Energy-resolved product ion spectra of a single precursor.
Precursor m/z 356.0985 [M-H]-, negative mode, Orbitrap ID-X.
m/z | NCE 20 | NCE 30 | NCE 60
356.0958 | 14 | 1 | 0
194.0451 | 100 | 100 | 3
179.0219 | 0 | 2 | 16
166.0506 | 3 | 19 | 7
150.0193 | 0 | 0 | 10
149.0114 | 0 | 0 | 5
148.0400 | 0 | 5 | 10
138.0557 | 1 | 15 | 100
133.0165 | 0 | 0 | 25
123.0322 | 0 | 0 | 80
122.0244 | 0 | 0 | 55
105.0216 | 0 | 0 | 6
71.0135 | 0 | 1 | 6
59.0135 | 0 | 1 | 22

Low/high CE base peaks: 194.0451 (C9H8NO4-) / 138.0557 (C7H8NO2-).
Fragments	194.0451 C9H8NO4-; 179.0219 C8H5NO4-; 166.0506 C8H8NO3-; 150.0193 C7H4NO3-; 148.0400 C8H6NO2-; 138.0557 C7H8NO2-; 133.0165 C7H3NO2-; 123.0322 C6H5NO2-
Formula	C15H19NO9
Smiles	COc1ccc2c(c1)OC(OC1OC(CO)C(O)C(O)C1O)C(=O)N2
Name	(2S,3R,4S,5S,6R)-2-[[(2R)-3-hydroxy-7-methoxy-2H-1,4-benzoxazin-2-yl]oxy]-6-(hydroxymethyl)oxane-3,4,5-triol
